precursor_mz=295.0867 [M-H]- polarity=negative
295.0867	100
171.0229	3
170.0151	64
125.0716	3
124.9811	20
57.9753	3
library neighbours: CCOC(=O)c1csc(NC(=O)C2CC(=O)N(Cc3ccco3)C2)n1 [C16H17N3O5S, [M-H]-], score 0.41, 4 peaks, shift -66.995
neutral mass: 296.0943
formula: C12H16N4O3S
smiles: CCOC(=O)c1ncn2nc(NCC3CCCO3)sc12
instrument: Orbitrap ID-X
collision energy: NCE 20%
